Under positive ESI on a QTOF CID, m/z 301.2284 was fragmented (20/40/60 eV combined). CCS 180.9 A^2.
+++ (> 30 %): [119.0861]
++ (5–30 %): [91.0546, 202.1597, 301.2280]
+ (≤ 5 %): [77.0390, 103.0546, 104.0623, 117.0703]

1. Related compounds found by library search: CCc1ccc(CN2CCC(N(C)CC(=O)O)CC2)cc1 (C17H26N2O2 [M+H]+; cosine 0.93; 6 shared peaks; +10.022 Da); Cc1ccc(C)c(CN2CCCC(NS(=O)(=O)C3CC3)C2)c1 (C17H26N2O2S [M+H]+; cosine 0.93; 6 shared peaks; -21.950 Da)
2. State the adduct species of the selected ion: [M+H]+
3. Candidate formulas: C16H29FN2O2 (-0.6 ppm), C17H33O2P (-2.3 ppm), C18H33ClO (-2.9 ppm), C19H28N2O (+3.2 ppm), C12H25FN8 (+8.3 ppm); 8 CHNOPSFCl formulas within 10 ppm
4. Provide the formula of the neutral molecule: C19H28N2O
5. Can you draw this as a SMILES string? Cc1cccc(CNC2(C(=O)NCC3CC3)CCCC2)c1C
